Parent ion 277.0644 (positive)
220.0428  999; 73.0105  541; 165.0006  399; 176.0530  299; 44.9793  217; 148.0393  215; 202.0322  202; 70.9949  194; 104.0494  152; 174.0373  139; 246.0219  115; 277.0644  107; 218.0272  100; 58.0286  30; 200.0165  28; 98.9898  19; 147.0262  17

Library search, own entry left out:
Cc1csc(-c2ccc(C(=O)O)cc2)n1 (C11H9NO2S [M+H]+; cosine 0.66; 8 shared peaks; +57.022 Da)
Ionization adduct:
[M+H]+
What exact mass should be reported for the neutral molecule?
276.0569
Which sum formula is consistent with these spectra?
C13H12N2O3S
Fragment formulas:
246.0219 C12H8NO3S+, 220.0428 C11H10NO2S+, 202.0322 C11H8NOS+, 176.0530 C10H10NS+, 174.0373 C10H8NS+
Functional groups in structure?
carboxylic acid, amide, benzene ring, thiazole
Structure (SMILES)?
n1c(-c2cccc(C(=O)O)c2)sc(C(=O)NC)c1C
Instrument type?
Orbitrap ID-X
CE:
45% (normalized)
